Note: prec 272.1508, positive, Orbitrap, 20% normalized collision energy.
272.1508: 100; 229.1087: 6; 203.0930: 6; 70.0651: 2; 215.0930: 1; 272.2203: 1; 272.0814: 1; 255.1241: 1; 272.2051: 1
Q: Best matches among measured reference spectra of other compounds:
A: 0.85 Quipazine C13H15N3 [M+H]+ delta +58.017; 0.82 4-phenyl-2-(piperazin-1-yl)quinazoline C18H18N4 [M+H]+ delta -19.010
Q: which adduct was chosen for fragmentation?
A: [M+H]+
Q: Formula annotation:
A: C14H17N5O
Q: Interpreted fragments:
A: 229.1087 C12H13N4O+; 203.0930 C10H11N4O+
Q: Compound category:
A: Pyridazines and derivatives
Q: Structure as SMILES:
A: Nc1nnc(-c2ccccc2O)cc1N1CCNCC1
Q: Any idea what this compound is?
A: SMARCA-BD ligand 1 for Protac
